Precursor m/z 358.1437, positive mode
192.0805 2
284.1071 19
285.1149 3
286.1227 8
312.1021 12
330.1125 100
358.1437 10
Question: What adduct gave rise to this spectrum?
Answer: [M+H]+
Question: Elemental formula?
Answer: C23H19NO3
Question: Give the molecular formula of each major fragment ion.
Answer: 330.1125 C21H16NO3+, 312.1021 C21H14NO2+, 286.1227 C20H16NO+, 285.1149 C20H15NO+, 284.1071 C20H14NO+
Question: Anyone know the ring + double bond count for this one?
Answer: 15
Question: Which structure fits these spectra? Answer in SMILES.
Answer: CCOC(=O)Cc1cc(-c2ccccc2O)nc2ccc3ccccc3c12
Question: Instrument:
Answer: Orbitrap ID-X
Question: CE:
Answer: NCE 45
